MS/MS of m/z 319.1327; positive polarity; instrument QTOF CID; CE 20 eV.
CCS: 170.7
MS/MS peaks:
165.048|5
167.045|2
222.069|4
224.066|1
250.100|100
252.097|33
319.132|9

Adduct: [M+H]+
Neutral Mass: 318.1247
Precursor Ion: C16H20ClN4O+
Formula: C16H19ClN4O
Rdbe: 9
Smiles: O=C(NCCCn1cncn1)C1(c2cccc(Cl)c2)CCC1
